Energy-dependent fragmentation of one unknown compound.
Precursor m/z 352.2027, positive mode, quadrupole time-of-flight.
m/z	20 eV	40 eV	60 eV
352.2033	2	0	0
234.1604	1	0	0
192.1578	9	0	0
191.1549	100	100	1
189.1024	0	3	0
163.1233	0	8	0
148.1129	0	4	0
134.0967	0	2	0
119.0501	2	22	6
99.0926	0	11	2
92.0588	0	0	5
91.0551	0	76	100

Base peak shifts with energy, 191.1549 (C12H19N2+) first, then 91.0551 (C7H7+) at the top of the ramp.
What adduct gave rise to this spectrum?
[M+H]+
Assigned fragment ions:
191.1549 C12H19N2+; 119.0501 C8H7O+; 99.0926 C5H11N2+; 91.0551 C7H7+
Elemental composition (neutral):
C21H25N3O2
Molecular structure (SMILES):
O=C(NC1COc2ccccc21)N1CCCN(Cc2ccccc2)CC1
Name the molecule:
4-benzyl-N-(2,3-dihydro-1-benzofuran-3-yl)-1,4-diazepane-1-carboxamide
